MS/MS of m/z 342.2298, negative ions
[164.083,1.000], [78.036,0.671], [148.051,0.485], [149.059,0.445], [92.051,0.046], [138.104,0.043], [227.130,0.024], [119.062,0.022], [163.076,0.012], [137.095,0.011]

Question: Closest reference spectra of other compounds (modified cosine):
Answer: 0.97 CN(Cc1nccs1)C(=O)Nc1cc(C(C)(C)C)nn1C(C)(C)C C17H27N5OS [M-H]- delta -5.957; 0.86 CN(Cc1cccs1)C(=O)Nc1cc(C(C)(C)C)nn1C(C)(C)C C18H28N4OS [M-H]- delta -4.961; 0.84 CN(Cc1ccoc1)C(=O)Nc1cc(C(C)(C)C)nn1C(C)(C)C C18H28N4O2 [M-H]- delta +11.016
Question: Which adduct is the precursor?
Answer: [M-H]-
Question: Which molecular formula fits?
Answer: C19H29N5O
Question: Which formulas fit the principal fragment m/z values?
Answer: 164.083 C8H10N3O-; 149.059 C7H7N3O-; 148.051 C7H6N3O-; 92.051 C6H6N-; 78.036 C5H4N-
Question: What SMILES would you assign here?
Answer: CN(Cc1ccncc1)C(=O)Nc1cc(C(C)(C)C)nn1C(C)(C)C
Question: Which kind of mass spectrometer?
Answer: Bruker timsTOF Pro 2
Question: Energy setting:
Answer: 60 eV
Question: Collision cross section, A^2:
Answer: 194.9
